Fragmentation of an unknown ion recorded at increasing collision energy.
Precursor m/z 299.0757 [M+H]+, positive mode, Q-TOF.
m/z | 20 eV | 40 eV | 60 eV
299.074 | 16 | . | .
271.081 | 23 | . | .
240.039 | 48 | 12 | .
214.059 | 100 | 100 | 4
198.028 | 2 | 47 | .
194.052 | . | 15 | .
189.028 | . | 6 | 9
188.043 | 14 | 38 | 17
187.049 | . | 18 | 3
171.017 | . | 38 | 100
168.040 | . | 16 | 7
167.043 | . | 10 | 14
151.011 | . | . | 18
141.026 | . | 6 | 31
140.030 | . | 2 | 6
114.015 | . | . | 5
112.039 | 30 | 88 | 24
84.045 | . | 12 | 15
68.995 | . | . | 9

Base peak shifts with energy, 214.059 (C9H7F3N3+) first, then 171.017 (C7H2F3N2+) at the top of the ramp.
1. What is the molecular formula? C12H9F3N4O2
2. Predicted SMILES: CN1C(=O)CC(Nc2ccc(C(F)(F)F)c(C#N)n2)C1=O
